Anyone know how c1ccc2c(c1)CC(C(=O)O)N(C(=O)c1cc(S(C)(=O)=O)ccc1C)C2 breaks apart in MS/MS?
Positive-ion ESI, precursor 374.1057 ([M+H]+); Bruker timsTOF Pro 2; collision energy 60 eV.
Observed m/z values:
107.050;1.00
169.032;0.34 <C8H9O2S+>
197.028;0.21 <C9H9O3S+>
90.047;0.14 <C7H6+>
77.040;0.13 <C6H5+>
89.040;0.06 <C7H5+>
79.055;0.06 <C6H7+>
130.066;0.04 <C9H8N+>
